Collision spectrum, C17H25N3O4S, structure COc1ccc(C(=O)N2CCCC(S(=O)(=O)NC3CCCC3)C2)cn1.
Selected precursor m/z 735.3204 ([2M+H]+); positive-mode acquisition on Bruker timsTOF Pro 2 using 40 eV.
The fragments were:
**abundant (above 30% of base peak)** 368.1639
**less abundant (5-30%)** 136.0397, 283.0744
**low abundance (below 5%)** 219.1145
CCS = 259.3
